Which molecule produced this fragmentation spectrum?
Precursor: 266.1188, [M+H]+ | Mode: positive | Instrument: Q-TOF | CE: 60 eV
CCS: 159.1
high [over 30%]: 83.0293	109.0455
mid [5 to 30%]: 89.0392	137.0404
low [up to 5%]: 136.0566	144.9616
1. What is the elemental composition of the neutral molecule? C14H16FNO3
2. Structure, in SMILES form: Cc1cc(C(=O)NC(C)(C(=O)O)C2CC2)ccc1F
